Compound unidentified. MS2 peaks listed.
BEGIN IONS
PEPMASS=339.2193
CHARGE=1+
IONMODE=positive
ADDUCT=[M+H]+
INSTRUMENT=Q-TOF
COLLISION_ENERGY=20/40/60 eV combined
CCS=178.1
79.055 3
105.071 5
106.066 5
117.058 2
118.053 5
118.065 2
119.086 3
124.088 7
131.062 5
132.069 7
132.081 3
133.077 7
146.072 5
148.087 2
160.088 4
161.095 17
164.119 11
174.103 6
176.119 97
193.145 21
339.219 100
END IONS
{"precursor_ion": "C20H27N4O+", "fragments": "193.145 C10H17N4+; 176.119 C10H14N3+; 174.103 C10H12N3+; 164.119 C9H14N3+; 161.095 C11H13O+; 133.077 C8H9N2+; 132.069 C8H8N2+; 124.088 C6H10N3+", "formula": "C20H26N4O", "groups": "amide; aniline nitrogen; benzene ring; pyrrolidine", "smiles": "Cc1ccccc1CCC(=O)N1CCCC1c1ccc(N(C)C)nn1"}
